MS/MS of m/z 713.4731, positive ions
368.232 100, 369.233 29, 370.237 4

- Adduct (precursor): [2M+Na]+
- Which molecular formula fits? C20H31N3O2
- Annotated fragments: 368.232 C20H31N3NaO2+
- Instrument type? Bruker timsTOF Pro 2
- CE: 40 eV
- Collision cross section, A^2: 281.3
